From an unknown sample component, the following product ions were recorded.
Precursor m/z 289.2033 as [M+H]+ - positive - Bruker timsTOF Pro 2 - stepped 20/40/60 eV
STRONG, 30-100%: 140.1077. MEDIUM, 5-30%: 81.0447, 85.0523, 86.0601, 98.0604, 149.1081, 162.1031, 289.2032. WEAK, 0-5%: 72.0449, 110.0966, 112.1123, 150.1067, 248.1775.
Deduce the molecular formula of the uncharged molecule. C16H24N4O
Give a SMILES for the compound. C1CN(Cc2nnc(C3CC3)n2C2CC2)C(C2CC2)CO1
